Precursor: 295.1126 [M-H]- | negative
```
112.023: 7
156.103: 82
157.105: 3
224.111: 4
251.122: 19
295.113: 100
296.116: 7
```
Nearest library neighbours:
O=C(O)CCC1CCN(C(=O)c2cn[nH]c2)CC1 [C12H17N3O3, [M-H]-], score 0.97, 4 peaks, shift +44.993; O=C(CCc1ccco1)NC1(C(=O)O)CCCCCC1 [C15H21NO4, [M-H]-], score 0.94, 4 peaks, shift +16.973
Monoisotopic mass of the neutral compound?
296.1195
Elemental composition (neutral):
C14H20N2O3S
Major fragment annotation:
251.122 C13H19N2OS-; 156.103 C8H14NO2-; 112.023 C5H6NS-
Losses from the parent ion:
CO2 (carbon dioxide) to 251.122
Structure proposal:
c1(CCC(=O)NC2(C(=O)O)CCC(C)CC2)cscn1
Instrument:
Bruker timsTOF Pro 2
CE:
20 eV
Collision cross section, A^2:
172.0
